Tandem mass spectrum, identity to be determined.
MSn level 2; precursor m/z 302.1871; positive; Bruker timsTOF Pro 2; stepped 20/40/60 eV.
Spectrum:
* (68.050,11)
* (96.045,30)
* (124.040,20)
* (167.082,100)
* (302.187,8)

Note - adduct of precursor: [M+H]+
MolecularFormula: C17H23N3O2
Propose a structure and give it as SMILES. CCN(CCNC(=O)c1oc(C)nc1C)c1ccccc1C
Give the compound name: N-{2-[ethyl(2-methylphenyl)amino]ethyl}-2,4-dimethyl-1,3-oxazole-5-carboxamide
